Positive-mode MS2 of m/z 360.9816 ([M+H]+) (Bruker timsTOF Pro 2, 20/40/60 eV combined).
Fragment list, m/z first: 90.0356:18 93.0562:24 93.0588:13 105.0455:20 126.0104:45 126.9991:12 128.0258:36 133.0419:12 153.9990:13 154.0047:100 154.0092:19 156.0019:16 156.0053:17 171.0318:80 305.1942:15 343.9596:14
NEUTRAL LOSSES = H3N (ammonia) to 343.9596
FORMULA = C13H10Cl2N2O4S
SMILES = Oc1c(Cl)cccc1S(=O)(=O)Nc1ccc(Cl)c(C(N)=O)c1
